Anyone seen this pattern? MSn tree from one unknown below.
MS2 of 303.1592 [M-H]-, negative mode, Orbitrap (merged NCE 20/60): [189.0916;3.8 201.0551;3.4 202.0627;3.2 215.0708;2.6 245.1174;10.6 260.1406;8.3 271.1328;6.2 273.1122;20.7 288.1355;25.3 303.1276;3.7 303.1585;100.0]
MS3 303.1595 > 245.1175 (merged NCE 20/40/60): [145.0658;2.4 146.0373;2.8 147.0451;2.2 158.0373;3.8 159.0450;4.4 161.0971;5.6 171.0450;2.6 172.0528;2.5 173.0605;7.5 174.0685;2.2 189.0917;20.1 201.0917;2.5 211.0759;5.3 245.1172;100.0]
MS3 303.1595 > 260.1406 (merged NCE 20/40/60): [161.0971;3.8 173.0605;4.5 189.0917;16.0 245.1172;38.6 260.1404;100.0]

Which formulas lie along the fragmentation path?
C18H23O4- -(C3H6O)-> C15H17O3-
C18H23O4- -(C2H3O)-> C16H20O3-
1. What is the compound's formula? C18H24O4
2. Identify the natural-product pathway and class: Terpenoids / Diterpenoids / Podocarpane diterpenoids
3. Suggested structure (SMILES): COc1cc2c(cc1O)C1(C)CCC(O)C(C)(C)C1CC2=O
4. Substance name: 2,6-dihydroxy-7-methoxy-1,1,4a-trimethyl-3,4,10,10a-tetrahydro-2H-phenanthren-9-one
5. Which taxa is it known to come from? Azadirachta indica
